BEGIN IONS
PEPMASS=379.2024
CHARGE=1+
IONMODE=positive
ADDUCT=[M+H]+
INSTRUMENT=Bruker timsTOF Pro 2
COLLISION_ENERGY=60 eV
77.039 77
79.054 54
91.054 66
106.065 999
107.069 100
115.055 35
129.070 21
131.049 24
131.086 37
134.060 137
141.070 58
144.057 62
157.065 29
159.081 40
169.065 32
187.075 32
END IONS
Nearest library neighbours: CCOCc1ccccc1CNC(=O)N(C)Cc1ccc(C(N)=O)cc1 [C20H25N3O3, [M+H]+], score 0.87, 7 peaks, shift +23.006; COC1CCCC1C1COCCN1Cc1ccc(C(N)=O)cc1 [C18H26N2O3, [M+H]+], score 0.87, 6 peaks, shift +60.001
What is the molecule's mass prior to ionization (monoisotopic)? 378.1943
Q: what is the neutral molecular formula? C23H26N2O3
Identify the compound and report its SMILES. CC(C)c1ccc2c(c1)C1(CCO2)CC1C(=O)NCc1ccc(C(N)=O)cc1
